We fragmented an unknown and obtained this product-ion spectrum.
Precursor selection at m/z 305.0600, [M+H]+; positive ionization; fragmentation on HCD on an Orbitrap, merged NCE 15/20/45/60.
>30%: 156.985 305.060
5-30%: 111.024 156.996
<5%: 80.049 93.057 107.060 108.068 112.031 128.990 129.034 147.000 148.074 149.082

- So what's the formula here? C14H10ClFN4O
- Connectivity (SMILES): Cc1ccn2c(NC(=O)c3cc(F)ccc3Cl)nnc2c1
